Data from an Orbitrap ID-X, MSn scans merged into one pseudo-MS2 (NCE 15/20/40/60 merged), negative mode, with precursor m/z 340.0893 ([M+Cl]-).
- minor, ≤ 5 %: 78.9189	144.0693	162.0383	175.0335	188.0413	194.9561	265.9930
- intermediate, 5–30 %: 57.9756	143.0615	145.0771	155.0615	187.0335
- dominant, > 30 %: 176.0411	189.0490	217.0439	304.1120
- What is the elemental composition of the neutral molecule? C15H19N3O2S
- Assigned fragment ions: 304.1120 C15H18N3O2S-, 217.0439 C11H9N2OS-, 189.0490 C10H9N2S-, 187.0335 C10H7N2S-, 176.0411 C9H8N2S-, 145.0771 C9H9N2-, 143.0615 C9H7N2-, 57.9756 CNS-
- Output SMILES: Cc1ccc2[nH]c(SCC(=O)N3CCOCC3)nc2c1C
